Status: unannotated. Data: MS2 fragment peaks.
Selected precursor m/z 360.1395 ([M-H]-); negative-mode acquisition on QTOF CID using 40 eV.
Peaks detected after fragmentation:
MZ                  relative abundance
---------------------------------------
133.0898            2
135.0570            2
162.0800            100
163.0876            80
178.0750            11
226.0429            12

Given [M-H]-, one obtains M = 360.1395 + 1.0073 = 361.1468 Da.
Mass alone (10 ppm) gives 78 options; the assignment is C18H23N3O3S, error +2.1 ppm, RDBE 9.
MS2 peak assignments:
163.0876 C9H11N2O-, loss of C9H11NO2S
162.0800 C9H10N2O-, loss of C9H12NO2S
ID: c1(NS(=O)(=O)c2c[nH]c(C(=O)N3CCCC3)c2)ccc(C(C)C)cc1  FORMULA: C18H23N3O3S
